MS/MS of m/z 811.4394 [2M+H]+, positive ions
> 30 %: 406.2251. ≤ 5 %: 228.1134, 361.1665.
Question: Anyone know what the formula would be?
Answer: C23H27N5O2
Question: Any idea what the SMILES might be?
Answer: c1cc(C)c(NC(=O)c2cc(C)nc3c2nc2n3CCCCC2)cc1C(=O)NCC
Question: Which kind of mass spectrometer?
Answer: Bruker timsTOF Pro 2
Question: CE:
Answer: 40 eV
Question: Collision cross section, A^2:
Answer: 283.7
